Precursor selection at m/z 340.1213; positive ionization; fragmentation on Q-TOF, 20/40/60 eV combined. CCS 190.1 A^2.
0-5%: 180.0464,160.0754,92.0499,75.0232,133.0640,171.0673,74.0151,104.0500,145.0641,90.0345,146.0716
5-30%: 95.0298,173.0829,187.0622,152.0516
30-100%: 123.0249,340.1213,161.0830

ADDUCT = [M+H]+
NEUTRAL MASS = 339.1132
FORMULA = C17H14FN5O2
RDBE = 13
GROUPS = amide; benzene ring; aryl fluoride
SMILES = O=C(CNC(=O)c1ccccc1F)Nc1cccc(-n2cnnc2)c1
NAME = 2-[(2-fluorophenyl)formamido]-N-[3-(4H-1,2,4-triazol-4-yl)phenyl]acetamide
